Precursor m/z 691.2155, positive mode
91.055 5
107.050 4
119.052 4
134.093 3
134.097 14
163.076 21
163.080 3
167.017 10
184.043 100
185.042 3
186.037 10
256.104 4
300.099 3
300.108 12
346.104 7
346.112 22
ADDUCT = [2M+H]+
FORMULA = C18H19NO4S
FRAGMENTS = 346.112 C18H20NO4S+; 184.043 C8H10NO2S+; 167.017 C8H7O2S+; 163.076 C10H11O2+; 134.097 C9H12N+; 107.050 C7H7O+; 91.055 C7H7+
NAME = 2-[(4-methanesulfinylphenyl)formamido]-2-phenylbutanoic acid
SMILES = CCC(NC(=O)c1ccc(S(C)=O)cc1)(C(=O)O)c1ccccc1
INSTRUMENT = Bruker timsTOF Pro 2
COLLISION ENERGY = 40 eV
CCS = 256.3
